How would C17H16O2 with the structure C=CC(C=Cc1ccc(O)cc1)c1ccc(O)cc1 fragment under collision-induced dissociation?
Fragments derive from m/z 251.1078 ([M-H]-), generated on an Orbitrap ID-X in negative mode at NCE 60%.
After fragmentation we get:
93.0343	999
117.0342	213
119.0500	164
130.0422	136
131.0496	100
143.0500	233
157.0657	188
235.0753	346
